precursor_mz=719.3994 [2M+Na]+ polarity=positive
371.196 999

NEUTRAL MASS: 348.2049
FORMULA: C19H28N2O4
PRECURSOR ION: C38H56N4NaO8+
INSTRUMENT: Bruker timsTOF Pro 2
COLLISION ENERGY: 20 eV
CCS: 257.6
